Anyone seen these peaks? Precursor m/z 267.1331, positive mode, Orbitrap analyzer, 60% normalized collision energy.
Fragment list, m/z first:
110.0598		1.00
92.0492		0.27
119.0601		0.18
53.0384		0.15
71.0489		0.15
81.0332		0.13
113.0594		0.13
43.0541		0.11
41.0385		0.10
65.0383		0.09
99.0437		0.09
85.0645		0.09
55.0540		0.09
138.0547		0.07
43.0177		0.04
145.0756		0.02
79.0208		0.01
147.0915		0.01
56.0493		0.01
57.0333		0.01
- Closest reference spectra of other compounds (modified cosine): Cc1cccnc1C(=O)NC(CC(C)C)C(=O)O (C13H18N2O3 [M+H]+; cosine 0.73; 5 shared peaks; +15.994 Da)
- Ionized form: [M+H]+
- Which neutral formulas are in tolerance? C8H19ClN6O2 (+0.1 ppm), C11H20F2N2OS (-2.3 ppm), C13H18N2O4 (-3.1 ppm), C13H21ClF2O (+3.5 ppm), C13H24ClFS (-4.9 ppm); 8 CHNOPSFCl formulas within 5 ppm
- Anyone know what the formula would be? C13H18N2O4
- Top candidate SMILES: COCC(C)(CC(=O)O)NC(=O)c1cccc(C)n1
